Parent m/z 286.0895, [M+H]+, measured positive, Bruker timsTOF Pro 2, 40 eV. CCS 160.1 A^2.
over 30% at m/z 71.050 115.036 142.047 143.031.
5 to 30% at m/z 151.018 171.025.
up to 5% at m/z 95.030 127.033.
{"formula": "C13H13F2NO4", "fragments": "171.025 C8H5F2O2+, 143.031 C7H5F2O+, 142.047 C7H6F2N+, 115.036 C6H5F2+, 71.050 C4H7O+", "smiles": "O=C(NC(C(=O)O)c1cc(F)ccc1F)C1CCCO1"}
